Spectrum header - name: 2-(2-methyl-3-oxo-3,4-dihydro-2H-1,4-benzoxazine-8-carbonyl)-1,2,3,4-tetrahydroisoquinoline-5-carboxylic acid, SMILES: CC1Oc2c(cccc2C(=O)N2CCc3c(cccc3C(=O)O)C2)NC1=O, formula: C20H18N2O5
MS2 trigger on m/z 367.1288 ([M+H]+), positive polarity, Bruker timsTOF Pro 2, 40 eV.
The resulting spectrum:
115.055 [4](C9H7+) 117.071 [13](C9H9+) 119.050 [8](C8H7O+) 136.040 [11](C7H6NO2+) 161.061 [4](C10H9O2+) 162.056 [37](C9H8NO2+) 172.040 [14](C10H6NO2+) 190.051 [100](C10H8NO3+)
